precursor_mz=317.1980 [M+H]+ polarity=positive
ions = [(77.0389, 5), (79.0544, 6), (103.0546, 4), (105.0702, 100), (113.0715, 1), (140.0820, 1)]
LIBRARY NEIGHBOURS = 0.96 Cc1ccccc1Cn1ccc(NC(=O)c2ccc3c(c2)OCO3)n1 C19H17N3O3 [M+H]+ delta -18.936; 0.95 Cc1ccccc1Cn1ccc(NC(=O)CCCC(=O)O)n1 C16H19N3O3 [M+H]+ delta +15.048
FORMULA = C17H24N4O2
DIAGNOSTIC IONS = 77.0389 = phenyl
NAME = 3-methyl-N-{1-[(4-methylphenyl)methyl]pyrrolidin-3-yl}-4-oxoimidazolidine-1-carboxamide
SMILES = Cc1ccc(CN2CCC(NC(=O)N3CC(=O)N(C)C3)C2)cc1
INSTRUMENT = Bruker timsTOF Pro 2
COLLISION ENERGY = 40 eV
CCS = 182.2
